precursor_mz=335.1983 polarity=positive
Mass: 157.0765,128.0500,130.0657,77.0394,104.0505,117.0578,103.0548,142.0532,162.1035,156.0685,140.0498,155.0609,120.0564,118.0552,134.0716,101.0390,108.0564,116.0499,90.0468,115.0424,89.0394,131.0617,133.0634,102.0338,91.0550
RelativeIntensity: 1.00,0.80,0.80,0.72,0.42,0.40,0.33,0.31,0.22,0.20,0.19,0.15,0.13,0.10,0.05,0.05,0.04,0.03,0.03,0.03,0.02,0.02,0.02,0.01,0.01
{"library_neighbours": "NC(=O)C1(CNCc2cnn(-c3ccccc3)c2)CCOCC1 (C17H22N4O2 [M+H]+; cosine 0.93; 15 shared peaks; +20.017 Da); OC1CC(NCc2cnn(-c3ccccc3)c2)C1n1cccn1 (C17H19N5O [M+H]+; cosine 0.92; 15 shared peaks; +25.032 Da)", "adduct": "[M+H]+", "candidate_formulas": "C19H22N6 (+1.3 ppm), C8H25ClF2N10 (-3.0 ppm), C15H30N2O4S (-4.8 ppm); 30 CHNOPSFCl formulas within 10 ppm", "formula": "C19H22N6", "precursor_ion": "C19H23N6+", "smiles": "c1ccc(-n2cc(CNCC3CCCN3c3cccnn3)cn2)cc1", "instrument": "Bruker timsTOF Pro 2", "collision_energy": "60 eV", "ccs": "180.1"}
